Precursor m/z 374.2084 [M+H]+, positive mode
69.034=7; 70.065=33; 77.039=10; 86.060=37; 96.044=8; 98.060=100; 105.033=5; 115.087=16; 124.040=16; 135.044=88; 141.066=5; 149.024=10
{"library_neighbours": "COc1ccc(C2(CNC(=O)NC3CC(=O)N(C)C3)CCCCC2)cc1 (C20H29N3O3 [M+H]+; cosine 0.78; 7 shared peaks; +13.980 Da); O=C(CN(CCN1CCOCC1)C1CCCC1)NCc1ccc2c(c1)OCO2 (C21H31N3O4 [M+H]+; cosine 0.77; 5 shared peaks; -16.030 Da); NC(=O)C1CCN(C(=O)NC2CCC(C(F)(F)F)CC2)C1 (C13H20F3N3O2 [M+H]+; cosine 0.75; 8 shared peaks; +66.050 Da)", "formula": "C20H27N3O4", "precursor_ion": "C20H28N3O4+", "fragments": "135.044 C8H7O2+; 98.060 C5H8NO+; 86.060 C4H8NO+", "diagnostic_ions": "77.039 = phenyl, 70.065 = pyrrolinium (proline/pyrrolidine immonium)", "smiles": "NC(=O)C1CCN(C(=O)NCC2(c3ccc4c(c3)OCO4)CCCCC2)C1", "instrument": "Bruker timsTOF Pro 2", "collision_energy": "60 eV", "ccs": "185.5"}
